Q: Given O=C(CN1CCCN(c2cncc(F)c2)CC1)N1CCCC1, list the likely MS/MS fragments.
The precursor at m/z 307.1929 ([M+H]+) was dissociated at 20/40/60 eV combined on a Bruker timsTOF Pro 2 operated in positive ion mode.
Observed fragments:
307.194/999|208.125/786|193.101/47|177.083/56|165.083/209|163.067/58|151.067/89|150.059/57|125.051/55|123.036/119|96.025/194|84.081/85
Ion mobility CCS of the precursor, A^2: 171.9
